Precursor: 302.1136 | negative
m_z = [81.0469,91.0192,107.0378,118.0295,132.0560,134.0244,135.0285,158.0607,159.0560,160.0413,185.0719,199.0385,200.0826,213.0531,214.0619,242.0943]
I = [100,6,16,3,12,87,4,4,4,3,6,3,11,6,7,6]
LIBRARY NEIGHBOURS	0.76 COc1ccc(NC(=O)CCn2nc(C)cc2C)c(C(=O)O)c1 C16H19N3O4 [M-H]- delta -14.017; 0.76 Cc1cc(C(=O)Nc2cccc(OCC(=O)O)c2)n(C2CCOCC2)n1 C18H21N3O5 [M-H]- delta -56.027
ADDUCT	[M-H]-
FORMULA	C15H17N3O4
SMILES	N(C(=O)c1cc(C)nn1CC)c1ccc(C(=O)O)c(OC)c1
INSTRUMENT	Bruker timsTOF Pro 2
COLLISION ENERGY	60 eV
CCS	175.1
